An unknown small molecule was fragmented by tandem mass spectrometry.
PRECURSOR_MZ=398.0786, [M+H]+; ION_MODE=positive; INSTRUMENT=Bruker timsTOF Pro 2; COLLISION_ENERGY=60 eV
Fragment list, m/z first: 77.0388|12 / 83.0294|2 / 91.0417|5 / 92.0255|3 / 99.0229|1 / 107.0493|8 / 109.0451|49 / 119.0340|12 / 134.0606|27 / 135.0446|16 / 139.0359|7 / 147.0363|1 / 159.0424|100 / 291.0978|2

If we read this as [M+H]+, the neutral should be 398.0786 - 1.0073 = 397.0713 Da.
Candidates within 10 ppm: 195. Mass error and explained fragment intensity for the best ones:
C11H14ClF2N7O5 +0.1 ppm, 100%
C19H12FN3O6 +0.8 ppm, 100%
C17H12ClF4N5 -1.0 ppm, 100%
C17H14F3N3O3S +1.3 ppm, 100%
The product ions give C17H14F3N3O3S and C19H12FN3O6 the same support; formula: C17H14F3N3O3S (+1.3 ppm, RDBE 11).
Which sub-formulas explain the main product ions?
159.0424 C8H6F3+, loss of C9H9N3O3S
139.0359 C8H5F2+, loss of C9H10FN3O3S
109.0451 C7H6F+, loss of C10H9F2N3O3S
107.0493 C7H7O+, loss of C10H8F3N3O2S
77.0388 C6H5+, loss of C11H10F3N3O3S; phenyl
Here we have 5-(4-methoxyphenyl)-3-{[4-(trifluoromethyl)phenyl]methanesulfonyl}-1H-1,2,4-triazole, C17H14F3N3O3S, whose SMILES is COc1ccc(-c2nc(S(=O)(=O)Cc3ccc(C(F)(F)F)cc3)n[nH]2)cc1.
